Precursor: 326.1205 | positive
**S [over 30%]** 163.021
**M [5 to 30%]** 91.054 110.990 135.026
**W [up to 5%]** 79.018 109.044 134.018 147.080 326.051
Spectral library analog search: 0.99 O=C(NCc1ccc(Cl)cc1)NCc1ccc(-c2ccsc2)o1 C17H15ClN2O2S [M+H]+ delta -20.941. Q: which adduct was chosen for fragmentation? [M+H]+. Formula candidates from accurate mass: C11H20F5NO2S (-0.8 ppm), C19H19NO2S (-1.3 ppm), C13H25Cl2N3S (-4.3 ppm); 23 CHNOPSFCl formulas within 5 ppm. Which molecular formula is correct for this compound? C19H19NO2S. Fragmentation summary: 163.021 C9H7OS+; 135.026 C8H7S+; 91.054 C7H7+. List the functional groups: amide, benzene ring, furan, thiophene. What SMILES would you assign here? O=C(CCCc1ccccc1)NCc1ccc(-c2ccsc2)o1. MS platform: Orbitrap ID-X. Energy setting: stepped or merged NCE 15/20/60.
